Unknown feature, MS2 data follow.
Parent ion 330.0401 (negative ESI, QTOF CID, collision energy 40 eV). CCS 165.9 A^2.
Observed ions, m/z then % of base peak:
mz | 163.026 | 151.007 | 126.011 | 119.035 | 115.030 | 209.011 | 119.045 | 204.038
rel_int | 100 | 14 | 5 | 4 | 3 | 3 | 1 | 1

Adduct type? [M-H]-
Give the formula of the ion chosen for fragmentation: C14H9ClN5O3-
Peak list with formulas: 163.026 C6H3N4O2-; 126.011 C6H5ClN-; 119.035 C5H3N4-
Elemental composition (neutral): C14H10ClN5O3
Proposed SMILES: O=C(Cn1c(-c2ncccn2)noc1=O)Nc1ccccc1Cl
